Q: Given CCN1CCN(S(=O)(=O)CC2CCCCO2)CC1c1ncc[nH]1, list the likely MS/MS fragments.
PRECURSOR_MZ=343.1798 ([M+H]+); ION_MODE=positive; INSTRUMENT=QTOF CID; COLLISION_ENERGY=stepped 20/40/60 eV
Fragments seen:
69.0458:19 82.0535:2 83.0613:17 95.0609:3 96.0688:12 97.0765:25 111.0922:100 112.1000:81 127.1236:4 182.1420:5 211.1813:17 275.1433:76 343.1806:66
CCS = 176.2
